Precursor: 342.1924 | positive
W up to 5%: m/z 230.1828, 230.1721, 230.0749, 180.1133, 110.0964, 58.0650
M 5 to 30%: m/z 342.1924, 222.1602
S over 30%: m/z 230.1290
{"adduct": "[M+H]+", "neutral_mass": "341.1852", "formula": "C18H23N5O2", "groups": "tertiary amine, nitrile, pyridine, piperidine", "smiles": "CC(C)c1noc(CN2CCCC(COc3cc(C#N)ccn3)C2)n1", "instrument": "Orbitrap ID-X", "collision_energy": "NCE 20"}
